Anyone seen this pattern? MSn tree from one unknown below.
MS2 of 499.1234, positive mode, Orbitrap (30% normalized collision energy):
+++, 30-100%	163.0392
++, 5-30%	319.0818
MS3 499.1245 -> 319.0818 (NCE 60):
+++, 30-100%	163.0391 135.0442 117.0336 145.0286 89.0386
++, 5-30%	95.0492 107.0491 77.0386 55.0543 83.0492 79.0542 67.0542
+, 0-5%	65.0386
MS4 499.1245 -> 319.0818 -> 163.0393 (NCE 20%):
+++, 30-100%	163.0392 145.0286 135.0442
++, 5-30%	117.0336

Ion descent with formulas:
C25H23O11+ -(C9H8O4)-> C16H15O7+ -(C7H8O4)-> C9H7O3+
ADDUCT: [M+H-H2O]+
FORMULA: C25H24O12
CLASS: Organic oxygen compounds > Organooxygen compounds > Alcohols and polyols
NAME: Dicaffeoylquinic acid
SMILES: O=C(C=Cc1ccc(O)c(O)c1)OC1CC(O)(C(=O)O)CC(OC(=O)C=Cc2ccc(O)c(O)c2)C1O
REPORTED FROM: Ipomoea batatas, Solidago canadensis, Pyrus communis, Phagnalon rupestre and 43 more
